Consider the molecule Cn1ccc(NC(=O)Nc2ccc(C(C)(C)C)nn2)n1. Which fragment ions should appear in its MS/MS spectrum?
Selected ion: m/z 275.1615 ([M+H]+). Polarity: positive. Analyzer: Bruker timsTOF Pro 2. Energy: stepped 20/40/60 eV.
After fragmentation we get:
m/z,intensidade
96.056,9
98.072,8
122.072,6
124.051,71
137.095,14
152.119,100
178.099,13
275.162,15
